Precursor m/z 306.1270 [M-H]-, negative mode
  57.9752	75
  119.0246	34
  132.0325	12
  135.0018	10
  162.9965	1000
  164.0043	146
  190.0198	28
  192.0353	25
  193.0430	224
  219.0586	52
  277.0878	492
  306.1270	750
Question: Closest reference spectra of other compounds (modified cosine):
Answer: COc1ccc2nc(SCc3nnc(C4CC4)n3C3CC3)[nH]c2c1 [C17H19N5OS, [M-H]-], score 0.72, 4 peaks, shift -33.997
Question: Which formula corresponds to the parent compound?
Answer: C15H21N3O2S
Question: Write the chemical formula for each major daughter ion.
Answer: 277.0878 C13H15N3O2S-, 219.0586 C11H11N2OS-, 193.0430 C9H9N2OS-, 164.0043 C7H4N2OS-, 162.9965 C7H3N2OS-
Question: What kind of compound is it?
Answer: Benzimidazoles
Question: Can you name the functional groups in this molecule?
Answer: tertiary amine, thioether, benzene ring, morpholine, imidazole
Question: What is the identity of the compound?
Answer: Fabomotizole
Question: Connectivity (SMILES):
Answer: c1(OCC)ccc2nc(SCCN3CCOCC3)[nH]c2c1
Question: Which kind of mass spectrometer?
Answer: Orbitrap ID-X
Question: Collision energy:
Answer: stepped or merged NCE 20/30/60
